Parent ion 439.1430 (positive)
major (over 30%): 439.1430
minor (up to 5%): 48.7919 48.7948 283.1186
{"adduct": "[M+H]+", "formula": "C22H22N4O4S", "smiles": "COc1ccc(S(=O)(=O)c2c(N)n(CC3CCCO3)c3nc4ccccc4nc23)cc1", "instrument": "Orbitrap ID-X", "collision_energy": "NCE 20%"}
